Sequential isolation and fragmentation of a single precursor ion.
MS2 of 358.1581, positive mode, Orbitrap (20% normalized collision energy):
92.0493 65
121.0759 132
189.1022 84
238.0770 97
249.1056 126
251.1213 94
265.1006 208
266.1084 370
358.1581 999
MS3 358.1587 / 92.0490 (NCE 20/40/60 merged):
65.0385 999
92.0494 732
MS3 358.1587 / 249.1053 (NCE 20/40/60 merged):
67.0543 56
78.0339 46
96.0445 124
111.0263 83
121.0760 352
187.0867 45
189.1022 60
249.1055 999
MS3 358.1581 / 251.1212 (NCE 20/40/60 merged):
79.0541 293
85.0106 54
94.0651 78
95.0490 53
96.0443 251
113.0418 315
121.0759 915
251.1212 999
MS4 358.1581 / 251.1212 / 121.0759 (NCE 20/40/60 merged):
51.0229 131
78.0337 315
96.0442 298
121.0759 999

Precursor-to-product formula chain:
C19H24N3O2S+, minus C13H18N2O2S gives C6H6N+
C19H24N3O2S+, minus C6H7NO gives C13H17N2OS+
C19H24N3O2S+, minus C6H5NO gives C13H19N2OS+, minus C6H10OS gives C7H9N2+
Which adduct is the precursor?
[M+H]+
Neutral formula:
C19H23N3O2S
Write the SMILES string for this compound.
O=S1(=Nc2ccccc2)CCC2(CC1)CN(c1ccccn1)CCO2
